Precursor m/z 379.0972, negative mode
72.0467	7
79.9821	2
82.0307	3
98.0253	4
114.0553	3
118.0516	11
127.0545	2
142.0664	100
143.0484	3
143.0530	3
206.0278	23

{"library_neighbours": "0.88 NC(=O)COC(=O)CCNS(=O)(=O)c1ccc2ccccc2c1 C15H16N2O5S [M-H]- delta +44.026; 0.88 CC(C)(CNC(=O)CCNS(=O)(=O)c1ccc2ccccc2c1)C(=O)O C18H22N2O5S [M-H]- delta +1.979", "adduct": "[M-H]-", "neutral_mass": "380.1042", "formula": "C17H20N2O6S", "smiles": "CC(O)(CNC(=O)CCNS(=O)(=O)c1ccc2ccccc2c1)C(=O)O", "name": "2-hydroxy-2-methyl-3-[3-(naphthalene-2-sulfonamido)propanamido]propanoic acid", "instrument": "Bruker timsTOF Pro 2", "collision_energy": "60 eV", "ccs": "182.8"}
